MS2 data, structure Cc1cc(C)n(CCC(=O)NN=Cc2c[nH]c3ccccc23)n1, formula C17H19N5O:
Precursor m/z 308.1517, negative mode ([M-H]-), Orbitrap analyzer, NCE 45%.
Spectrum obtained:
Minor (up to 5%): 158.072 95.025 70.029
Intermediate (5 to 30%): 95.061 143.061 41.998 116.050
Dominant (over 30%): 141.045 212.082
